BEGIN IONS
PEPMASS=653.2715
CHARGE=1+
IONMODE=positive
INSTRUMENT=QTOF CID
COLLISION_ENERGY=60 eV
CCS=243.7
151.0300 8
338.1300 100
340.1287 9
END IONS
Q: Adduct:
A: [2M+Na]+
Q: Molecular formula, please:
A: C17H21N3OS
Q: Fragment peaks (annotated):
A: 338.1300 C17H21N3NaOS+; 151.0300 C5H8N2NaS+
Q: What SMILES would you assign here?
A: CN(Cc1cscn1)C(=O)NCC1CCCc2ccccc21
